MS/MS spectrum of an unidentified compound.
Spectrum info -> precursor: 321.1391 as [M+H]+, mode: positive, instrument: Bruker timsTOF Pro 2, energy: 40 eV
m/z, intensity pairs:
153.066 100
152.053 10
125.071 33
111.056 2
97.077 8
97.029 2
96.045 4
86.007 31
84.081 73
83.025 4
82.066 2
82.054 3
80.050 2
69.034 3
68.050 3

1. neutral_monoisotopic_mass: 320.1307
2. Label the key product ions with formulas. 153.066 C7H9N2O2+; 152.053 C8H10NS+; 125.071 C6H9N2O+; 86.007 C3H4NS+; 84.081 C5H10N+
3. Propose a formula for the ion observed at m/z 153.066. C7H9N2O2+
4. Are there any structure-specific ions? 84.081 = tetrahydropyridinium (piperidine type)
5. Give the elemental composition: C15H20N4O2S
6. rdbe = 8
7. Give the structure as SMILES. Cc1noc(CCCC(=O)N2CCCCC2c2nccs2)n1
